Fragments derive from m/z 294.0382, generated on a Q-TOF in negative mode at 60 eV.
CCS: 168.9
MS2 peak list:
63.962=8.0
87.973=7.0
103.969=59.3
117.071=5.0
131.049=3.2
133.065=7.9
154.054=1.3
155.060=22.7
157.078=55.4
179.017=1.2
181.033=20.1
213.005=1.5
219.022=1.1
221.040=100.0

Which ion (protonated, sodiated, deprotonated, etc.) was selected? [M-H]-
What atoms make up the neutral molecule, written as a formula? C12H13N3O2S2
RDBE: 8
Functional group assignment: aniline nitrogen; sulfonamide; benzene ring
Predicted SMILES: c1c(S(=O)(=O)Nc2nnc(C)s2)ccc2c1CCC2
Structure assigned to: N-(5-methyl-1,3,4-thiadiazol-2-yl)-2,3-dihydro-1H-indene-5-sulfonamide
